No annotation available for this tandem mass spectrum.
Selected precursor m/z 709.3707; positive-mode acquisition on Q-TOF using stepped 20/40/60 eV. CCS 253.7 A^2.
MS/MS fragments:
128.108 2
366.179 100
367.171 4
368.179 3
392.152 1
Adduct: [2M+Na]+
Formula: C19H25N3O3
Smiles: COC1CC(CN(C)C(=O)c2nc(C)oc2-c2ccccc2)N(C)C1
